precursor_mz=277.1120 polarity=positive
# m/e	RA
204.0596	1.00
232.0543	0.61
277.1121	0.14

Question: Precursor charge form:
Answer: [M+H]+
Question: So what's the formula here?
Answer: C13H16N4OS
Question: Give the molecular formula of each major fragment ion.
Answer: 232.0543 C11H10N3OS+, 204.0596 C10H10N3S+
Question: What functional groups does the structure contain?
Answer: amide; benzene ring
Question: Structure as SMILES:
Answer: c1cccc(Cc2nnc(NCC(=O)NCC)s2)c1
Question: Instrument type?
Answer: Bruker timsTOF Pro 2
Question: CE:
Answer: 20 eV
Question: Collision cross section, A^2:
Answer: 166.5
